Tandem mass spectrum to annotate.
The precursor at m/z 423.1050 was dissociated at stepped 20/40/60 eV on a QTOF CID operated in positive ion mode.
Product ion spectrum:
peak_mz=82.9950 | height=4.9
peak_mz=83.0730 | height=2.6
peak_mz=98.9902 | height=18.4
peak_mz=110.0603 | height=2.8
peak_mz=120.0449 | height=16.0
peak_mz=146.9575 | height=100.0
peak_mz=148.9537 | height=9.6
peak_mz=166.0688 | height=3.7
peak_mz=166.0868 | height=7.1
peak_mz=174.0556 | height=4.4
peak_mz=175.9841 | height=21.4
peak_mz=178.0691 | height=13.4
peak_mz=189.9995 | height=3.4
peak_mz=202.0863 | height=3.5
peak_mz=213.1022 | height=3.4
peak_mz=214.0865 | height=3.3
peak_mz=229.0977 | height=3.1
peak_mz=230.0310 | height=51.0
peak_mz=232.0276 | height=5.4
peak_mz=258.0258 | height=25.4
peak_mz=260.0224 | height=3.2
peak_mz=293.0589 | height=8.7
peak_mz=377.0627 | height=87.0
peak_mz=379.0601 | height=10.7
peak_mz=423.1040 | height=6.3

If [M+H]+ is correct, the neutral compound is 423.1050 - 1.0073 = 422.0977 Da.
The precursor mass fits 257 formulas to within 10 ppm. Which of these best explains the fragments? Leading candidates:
C18H20FN4O3PS -0.1 ppm, 95%
C18H22Cl2F2N2O3 +0.4 ppm, 86%
C17H22ClF2N2O4P +0.8 ppm, 89%
C16H23FN2O6S2 -1.0 ppm, 93%
C19H22N2O5S2 +1.7 ppm, 97%
Of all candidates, C19H22N2O5S2 explains the product ions best (+1.7 ppm, RDBE 10).
Going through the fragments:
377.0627 C17H17N2O4S2+, loss of ethanol (C2H6O)
293.0589 C13H13N2O4S+, loss of C6H10OS
258.0258 C10H12NO3S2+, loss of C9H11NO2
230.0310 C9H12NO2S2+, loss of C10H11NO3
175.9841 C5H6NO2S2+, loss of C14H17NO3
146.9575 C4H3O2S2+, loss of C15H20N2O3
120.0449 C7H6NO+, loss of C12H17NO4S2
Substructures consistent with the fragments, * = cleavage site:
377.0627 *C(=O)c1ccccc1NC(=O)C1CCCN(S(=O)(=O)c2cccs2)C1
293.0589 *C(=O)c1ccccc1NC(=O)C1CCCN(S(*)(=O)=O)C1
258.0258 *C(=O)C1CCCN(S(=O)(=O)c2cccs2)C1
230.0310 *C1CCCN(S(=O)(=O)c2cccs2)C1
Conclusion: ethyl 2-[1-(thiophene-2-sulfonyl)piperidine-3-amido]benzoate, C19H22N2O5S2, CCOC(=O)c1ccccc1NC(=O)C1CCCN(S(=O)(=O)c2cccs2)C1.
